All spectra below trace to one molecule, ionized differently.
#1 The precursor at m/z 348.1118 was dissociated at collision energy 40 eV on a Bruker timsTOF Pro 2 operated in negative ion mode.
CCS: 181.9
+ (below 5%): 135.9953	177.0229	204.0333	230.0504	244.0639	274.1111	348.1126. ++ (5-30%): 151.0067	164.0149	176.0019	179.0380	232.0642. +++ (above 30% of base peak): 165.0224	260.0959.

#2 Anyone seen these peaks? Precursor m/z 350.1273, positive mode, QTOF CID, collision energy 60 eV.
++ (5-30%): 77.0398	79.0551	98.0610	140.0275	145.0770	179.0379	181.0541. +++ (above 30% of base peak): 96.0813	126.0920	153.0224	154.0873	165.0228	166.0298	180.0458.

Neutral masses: 349.1191 from 348.1118 as [M-H]-, 349.1200 from 350.1273 as [M+H]+.
{"formula": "C17H20ClN3O3", "fragments": "from the [M+H]+ precursor, 165.0228 C8H6ClN2+, 154.0873 C8H12NO2+, 153.0224 C7H6ClN2+, 126.0920 C7H12NO+, 96.0813 C6H10N+", "smiles": "O=C(O)C1C2CCC2CN1Cc1nc2cc(Cl)ccc2n1CCO"}
